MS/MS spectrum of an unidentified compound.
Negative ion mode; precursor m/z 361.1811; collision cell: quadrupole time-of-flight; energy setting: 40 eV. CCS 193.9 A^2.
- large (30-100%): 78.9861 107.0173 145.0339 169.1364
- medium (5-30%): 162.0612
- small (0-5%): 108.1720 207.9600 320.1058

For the [M+HCOO]- case the neutral comes to 361.1811 - 44.9982 = 316.1829 Da.
Against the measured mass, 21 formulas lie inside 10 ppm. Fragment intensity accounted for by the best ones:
C15H28N2O3S +2.6 ppm, 97%
C11H27F2N4O2P -3.4 ppm, 97%
C13H25FN6S -5.2 ppm, 97%
C8H25FN8O2S +7.5 ppm, 97%
C10H26F2N6OS -8.8 ppm, 97%
Fragment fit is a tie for C15H28N2O3S and C13H25FN6S. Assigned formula C15H28N2O3S (+2.6 ppm, RDBE 3).
Given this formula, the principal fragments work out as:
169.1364 C9H17N2O-, loss of C7H12O4S
162.0612 C6H12NO2S-, loss of C10H17NO3
145.0339 C6H9O2S-, loss of C10H20N2O3
107.0173 C3H7O2S-, loss of C13H22N2O3
78.9861 CH3O2S-, loss of C15H26N2O3
Output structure C1CC(NC(=O)NC2CC2CC(C)(C)C)CS(=O)(=O)C1C, formula C15H28N2O3S.
